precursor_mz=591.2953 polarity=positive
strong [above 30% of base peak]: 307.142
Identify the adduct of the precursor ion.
[2M+Na]+
Calc. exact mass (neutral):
284.1525
Elemental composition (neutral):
C17H20N2O2
Interpreted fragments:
307.142 C17H20N2NaO2+
Instrument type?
Bruker timsTOF Pro 2
CE:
20 eV
CCS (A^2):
246.9
